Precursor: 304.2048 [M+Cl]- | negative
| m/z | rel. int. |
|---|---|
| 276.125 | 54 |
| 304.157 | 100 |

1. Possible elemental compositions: C16H31NO2 (-0.3 ppm)
2. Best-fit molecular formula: C16H31NO2
3. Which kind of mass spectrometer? Orbitrap ID-X
4. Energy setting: NCE 20
